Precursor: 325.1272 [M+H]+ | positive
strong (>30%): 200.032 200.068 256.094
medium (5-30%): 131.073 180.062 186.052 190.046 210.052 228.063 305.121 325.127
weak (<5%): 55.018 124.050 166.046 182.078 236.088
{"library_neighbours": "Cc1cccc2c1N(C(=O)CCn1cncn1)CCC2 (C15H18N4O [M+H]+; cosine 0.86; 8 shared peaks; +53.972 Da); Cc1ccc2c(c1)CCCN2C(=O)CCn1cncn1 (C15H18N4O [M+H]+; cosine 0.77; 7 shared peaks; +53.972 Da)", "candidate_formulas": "C15H15F3N4O (+0.4 ppm), C10H21FN6OS2 (-0.9 ppm), C7H19F3N6O3S (+2.4 ppm); 27 CHNOPSFCl formulas within 5 ppm", "formula": "C15H15F3N4O", "fragments": "305.121 C15H15F2N4O+, 256.094 C13H13F3NO+, 228.063 C11H9F3NO+, 200.068 C10H9F3N+, 200.032 C9H5F3NO+, 190.046 C11H6F2N+, 186.052 C9H7F3N+, 180.062 C10H8F2N+", "neutral_losses": "FH (hydrogen fluoride) to 305.121", "smiles": "O=C(CCn1ccnn1)N1CCCc2cc(C(F)(F)F)ccc21", "instrument": "Orbitrap ID-X", "collision_energy": "merged NCE 20/30/60"}
